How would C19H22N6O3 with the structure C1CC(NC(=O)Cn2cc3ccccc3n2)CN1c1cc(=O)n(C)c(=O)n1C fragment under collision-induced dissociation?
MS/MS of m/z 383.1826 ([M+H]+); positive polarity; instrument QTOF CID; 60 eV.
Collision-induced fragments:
77.0403 10 C6H5+
82.0299 25 C4H4NO+
94.0665 14 C6H8N+
95.0614 8 C5H7N2+
103.0555 8
104.0504 12
123.0926 7
131.0612 100 C8H7N2+
137.0719 15
139.0510 11 C6H7N2O2+
151.0874 19
152.0823 8 C7H10N3O+
159.0566 9 C9H7N2O+
168.0777 12 C7H10N3O2+
208.1090 13 C10H14N3O2+
251.1145 16 C11H15N4O3+
CCS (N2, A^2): 187.2
